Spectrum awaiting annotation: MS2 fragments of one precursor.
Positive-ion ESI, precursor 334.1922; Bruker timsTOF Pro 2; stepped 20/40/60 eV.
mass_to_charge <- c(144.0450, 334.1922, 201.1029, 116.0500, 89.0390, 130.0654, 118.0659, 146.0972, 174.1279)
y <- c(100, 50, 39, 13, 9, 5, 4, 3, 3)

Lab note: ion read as [M+H]+, so M = 334.1922 - 1.0073 = 333.1849 Da.
26 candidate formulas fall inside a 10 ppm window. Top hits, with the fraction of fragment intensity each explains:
C18H24FN3O2 -1.0 ppm, 100%
C21H23N3O +2.4 ppm, 100%
C18H27N3OS -7.7 ppm, 100%
Candidate C21H23N3O preferred (+2.4 ppm, RDBE 12); candidates such as C18H24FN3O2 achieve the same coverage only with more heteroatom kinds.
What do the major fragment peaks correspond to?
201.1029 C12H13N2O+, loss of C9H11N
146.0972 C10H12N+, loss of C11H12N2O
144.0450 C9H6NO+, loss of C12H18N2
130.0654 C9H8N+, loss of C12H16N2O
118.0659 C8H8N+, loss of C13H16N2O
116.0500 C8H6N+, loss of C13H18N2O
89.0390 C7H5+, loss of C14H19N3O
Fragmentation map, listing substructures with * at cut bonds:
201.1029 *CCCNC(=O)c1cc2ccccc2[nH]1
146.0972 *CN1CCc2ccccc2C1
144.0450 *C(=O)c1cc2ccccc2[nH]1
130.0654 *N1CCc2ccccc2C1
The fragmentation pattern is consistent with O=C(NCCCN1CCc2ccccc2C1)c1cc2ccccc2[nH]1, formula C21H23N3O.
